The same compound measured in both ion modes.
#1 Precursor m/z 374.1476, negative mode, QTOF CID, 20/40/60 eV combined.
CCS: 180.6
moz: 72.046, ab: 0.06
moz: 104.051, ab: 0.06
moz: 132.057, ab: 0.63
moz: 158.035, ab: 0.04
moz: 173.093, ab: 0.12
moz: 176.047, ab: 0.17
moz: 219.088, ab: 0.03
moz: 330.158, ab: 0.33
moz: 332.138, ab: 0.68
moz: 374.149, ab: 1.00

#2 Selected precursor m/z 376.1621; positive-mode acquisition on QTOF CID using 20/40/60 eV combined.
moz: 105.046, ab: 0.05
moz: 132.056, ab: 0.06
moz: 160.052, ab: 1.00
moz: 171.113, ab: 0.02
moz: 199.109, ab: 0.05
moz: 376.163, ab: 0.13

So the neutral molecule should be 375.1549 from 374.1476 as [M-H]-, 375.1548 from 376.1621 as [M+H]+.
Q: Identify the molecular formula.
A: C17H21N5O5
Q: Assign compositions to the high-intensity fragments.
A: from the [M+H]+ precursor, 199.109 C9H15N2O3+; 160.052 C8H6N3O+; 132.056 C7H6N3+
Q: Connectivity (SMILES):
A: CC(=O)N(CC(=O)O)CC1CN(C(=O)c2cnn3ccc(C)nc23)CCO1
